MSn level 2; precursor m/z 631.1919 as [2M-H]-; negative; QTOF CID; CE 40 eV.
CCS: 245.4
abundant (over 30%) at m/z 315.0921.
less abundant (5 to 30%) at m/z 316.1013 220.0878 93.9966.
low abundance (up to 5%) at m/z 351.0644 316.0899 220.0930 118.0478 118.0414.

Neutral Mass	316.0994
Formula	C15H16N4O2S
Fragments	315.0921 C15H15N4O2S-, 220.0878 C14H10N3-, 93.9966 CH4NO2S-
Groups	nitrile, sulfonamide, benzene ring, pyridine
Smiles	CNS(=O)(=O)Cc1ccc(CNc2ccc(C#N)cn2)cc1
